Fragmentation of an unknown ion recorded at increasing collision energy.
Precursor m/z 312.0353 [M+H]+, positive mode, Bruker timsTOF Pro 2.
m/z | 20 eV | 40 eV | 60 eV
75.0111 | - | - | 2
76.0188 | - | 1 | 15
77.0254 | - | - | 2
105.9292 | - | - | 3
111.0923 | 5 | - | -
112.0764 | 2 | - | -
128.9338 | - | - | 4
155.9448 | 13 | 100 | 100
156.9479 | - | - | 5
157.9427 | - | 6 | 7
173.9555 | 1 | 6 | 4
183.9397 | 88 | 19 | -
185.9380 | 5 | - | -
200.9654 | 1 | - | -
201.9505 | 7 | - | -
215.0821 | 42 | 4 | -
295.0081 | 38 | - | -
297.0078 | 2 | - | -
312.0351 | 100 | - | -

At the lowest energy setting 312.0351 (C12H15BrN3O2+) is the base peak; at the highest, 155.9448 (C5H3BrN+) is.
{"fragments": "295.0081 C12H12BrN2O2+, 215.0821 C12H11N2O2+, 183.9397 C6H3BrNO+, 155.9448 C5H3BrN+, 76.0188 C5H2N+", "formula": "C12H14BrN3O2", "smiles": "CC1CN(C(=O)c2ncccc2Br)CC1C(N)=O"}
